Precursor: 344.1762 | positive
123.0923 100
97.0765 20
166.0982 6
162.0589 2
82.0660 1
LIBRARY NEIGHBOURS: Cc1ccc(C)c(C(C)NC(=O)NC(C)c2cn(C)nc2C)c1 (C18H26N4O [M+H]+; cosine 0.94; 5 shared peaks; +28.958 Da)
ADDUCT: [M+H]+
CANDIDATE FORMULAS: C11H26FN5O4S (-0.1 ppm), C19H22FN3O2 (-2.0 ppm), C13H30ClN3O3S (-2.1 ppm), C14H25N5O3S (+3.2 ppm); 42 CHNOPSFCl formulas within 10 ppm
FORMULA: C14H25N5O3S
FRAGMENTS: 166.0982 C8H12N3O+, 123.0923 C7H11N2+, 97.0765 C5H9N2+
RDBE: 5
SMILES: Cc1c(C(C)NC(=O)NC2CCN(S(C)(=O)=O)CC2)cnn1C
INSTRUMENT: Bruker timsTOF Pro 2
COLLISION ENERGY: 40 eV
CCS: 171.2
